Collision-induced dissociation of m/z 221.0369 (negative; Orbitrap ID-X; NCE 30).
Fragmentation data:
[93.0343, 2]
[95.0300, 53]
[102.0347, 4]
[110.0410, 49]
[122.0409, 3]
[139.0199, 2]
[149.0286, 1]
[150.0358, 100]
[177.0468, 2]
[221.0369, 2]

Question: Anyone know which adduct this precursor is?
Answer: [M-H]-
Question: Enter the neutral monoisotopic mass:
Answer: 222.0441
Question: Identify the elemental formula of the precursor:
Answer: C10H6FN2O3-
Question: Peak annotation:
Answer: 95.0300 C6H4F-
Question: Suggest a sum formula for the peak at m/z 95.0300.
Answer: C6H4F-
Question: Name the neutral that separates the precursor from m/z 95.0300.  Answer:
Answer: C4H2N2O3
Question: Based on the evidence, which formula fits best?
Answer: C10H7FN2O3
Question: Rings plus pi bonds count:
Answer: 8
Question: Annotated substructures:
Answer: carboxylic acid; phenol; benzene ring; pyrazole; aryl fluoride
Question: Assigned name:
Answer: 1-(3-fluorophenyl)-4-hydroxy-1H-pyrazole-3-carboxylic acid
Question: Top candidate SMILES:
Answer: O=C(O)c1nn(-c2cccc(F)c2)cc1O
